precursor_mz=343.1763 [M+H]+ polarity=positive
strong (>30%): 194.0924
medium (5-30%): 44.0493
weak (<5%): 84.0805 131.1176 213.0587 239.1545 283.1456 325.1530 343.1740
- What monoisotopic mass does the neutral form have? 342.1692
- Which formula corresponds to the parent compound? C18H22N4O3
- List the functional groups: amide, tertiary amine, benzene ring, pyrrolidine, pyrimidine
- Connectivity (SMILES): Cc1cc(C)cc(NC(=O)CN2CCC(c3cc(=O)[nH]c(=O)[nH]3)C2)c1
- MS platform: Orbitrap ID-X
- Collision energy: NCE 30
